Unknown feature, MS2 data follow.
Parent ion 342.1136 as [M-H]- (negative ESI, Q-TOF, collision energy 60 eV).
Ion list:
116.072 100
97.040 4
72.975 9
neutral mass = 343.1202
formula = C14H21N3O5S
rdbe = 6
smiles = Cc1cc(NC(=O)C(C)SCC(=O)NC(C(=O)O)C(C)C)no1
